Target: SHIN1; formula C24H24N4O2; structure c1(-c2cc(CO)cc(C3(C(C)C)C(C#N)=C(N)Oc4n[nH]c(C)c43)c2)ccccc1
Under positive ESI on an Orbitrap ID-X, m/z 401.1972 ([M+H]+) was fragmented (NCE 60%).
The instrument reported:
99.0548: 230; 111.0549: 1000; 125.0706: 382; 178.0779: 175; 179.0856: 581; 204.0937: 647; 205.1015: 216; 219.1172: 394
